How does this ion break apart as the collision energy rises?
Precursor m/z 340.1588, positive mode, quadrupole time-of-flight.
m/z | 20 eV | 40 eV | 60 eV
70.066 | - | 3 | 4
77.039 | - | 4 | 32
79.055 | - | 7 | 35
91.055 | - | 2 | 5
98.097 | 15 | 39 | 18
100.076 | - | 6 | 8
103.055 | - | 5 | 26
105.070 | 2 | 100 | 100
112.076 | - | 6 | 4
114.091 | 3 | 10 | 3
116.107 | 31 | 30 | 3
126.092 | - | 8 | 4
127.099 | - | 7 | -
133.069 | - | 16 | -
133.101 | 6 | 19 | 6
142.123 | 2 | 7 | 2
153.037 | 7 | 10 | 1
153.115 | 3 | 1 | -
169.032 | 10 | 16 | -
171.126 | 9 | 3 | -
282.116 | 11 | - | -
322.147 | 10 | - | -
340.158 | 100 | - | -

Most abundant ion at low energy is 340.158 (C17H26NO4S+); at high energy it is 105.070 (C8H9+).
adduct	[M+H]+
fragments	282.116 C14H20NO3S+; 169.032 C8H9O2S+; 116.107 C6H14NO+; 114.091 C6H12NO+; 105.070 C8H9+; 103.055 C8H7+; 98.097 C6H12N+; 79.055 C6H7+
formula	C17H25NO4S
smiles	Cc1ccc(S(=O)(=O)C(C)C(=O)N2CC(C)OC(C)C2)cc1C
name	2-(3,4-dimethylbenzenesulfonyl)-1-(2,6-dimethylmorpholin-4-yl)propan-1-one
